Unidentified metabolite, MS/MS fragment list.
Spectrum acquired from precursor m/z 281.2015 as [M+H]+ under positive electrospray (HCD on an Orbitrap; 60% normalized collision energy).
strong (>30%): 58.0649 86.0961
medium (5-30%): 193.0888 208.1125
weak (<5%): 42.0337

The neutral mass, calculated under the [M+H]+ assumption, is 281.2015 - 1.0073 = 280.1942 Da.
Mass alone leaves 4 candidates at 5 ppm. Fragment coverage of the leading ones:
C19H24N2 +1.0 ppm, 100%
C9H22F2N8 +2.4 ppm, 95%
C16H25FN2O -3.1 ppm, 92%
C11H28N4O2S +3.3 ppm, 97%
C19H24N2 accounts for the largest share of fragment intensity and is selected (+1.0 ppm, RDBE 9).
Product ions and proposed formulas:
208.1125 C15H14N+, loss of C4H11N
193.0888 C14H11N+, loss of C5H14N
86.0961 C5H12N+, loss of C14H13N
58.0649 C3H8N+, loss of C16H17N; dimethyliminium
Cleaved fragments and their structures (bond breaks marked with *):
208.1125 *CN1c2ccccc2CCc2ccccc21
193.0888 *N1c2ccccc2CCc2ccccc21
86.0961 *CCCN(C)C
58.0649 *CN(C)C
Can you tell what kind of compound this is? Dibenzazepines
Identified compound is imipramine; C19H24N2; CN(C)CCCN1c2ccccc2CCc2ccccc21
